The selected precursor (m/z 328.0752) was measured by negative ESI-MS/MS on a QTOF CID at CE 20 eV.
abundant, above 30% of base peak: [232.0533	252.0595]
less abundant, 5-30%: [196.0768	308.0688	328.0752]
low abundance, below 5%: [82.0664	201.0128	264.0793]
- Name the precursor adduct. [M-H]-
- Give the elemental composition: C15H17ClFNO4
- SMILES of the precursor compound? COCC1(C(=O)O)CCCN1C(=O)c1ccc(C)c(Cl)c1F
